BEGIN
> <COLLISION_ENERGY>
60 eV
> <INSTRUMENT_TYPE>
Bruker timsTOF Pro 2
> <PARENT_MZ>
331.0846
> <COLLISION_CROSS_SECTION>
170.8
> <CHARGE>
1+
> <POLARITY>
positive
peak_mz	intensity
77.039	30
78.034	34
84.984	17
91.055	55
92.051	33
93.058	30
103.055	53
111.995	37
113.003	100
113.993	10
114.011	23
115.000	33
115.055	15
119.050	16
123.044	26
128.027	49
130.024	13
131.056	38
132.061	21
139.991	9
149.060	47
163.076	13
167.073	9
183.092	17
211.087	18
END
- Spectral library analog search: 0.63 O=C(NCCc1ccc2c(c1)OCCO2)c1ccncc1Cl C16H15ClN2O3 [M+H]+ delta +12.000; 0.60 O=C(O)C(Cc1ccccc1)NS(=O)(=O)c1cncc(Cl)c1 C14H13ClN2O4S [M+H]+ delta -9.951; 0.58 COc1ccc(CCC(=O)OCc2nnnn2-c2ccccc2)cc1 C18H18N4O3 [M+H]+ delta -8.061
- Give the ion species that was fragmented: [M+H]+
- So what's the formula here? C17H15ClN2O3
- Best-matching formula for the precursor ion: C17H16ClN2O3+
- Translate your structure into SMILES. O=C(NC1CC1c1ccc2c(c1)OCCO2)c1ccncc1Cl
